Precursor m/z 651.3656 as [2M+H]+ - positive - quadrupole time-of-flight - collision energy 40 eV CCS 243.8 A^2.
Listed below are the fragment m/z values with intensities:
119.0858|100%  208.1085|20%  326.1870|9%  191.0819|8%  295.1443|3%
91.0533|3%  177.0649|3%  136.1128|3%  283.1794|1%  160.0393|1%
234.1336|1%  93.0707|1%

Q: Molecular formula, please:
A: C19H23N3O2
Q: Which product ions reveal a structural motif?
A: 91.0533 = benzyl/tropylium
Q: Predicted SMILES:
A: CCc1ccc(CNC(=O)NCc2cccc(C(=O)NC)c2)cc1
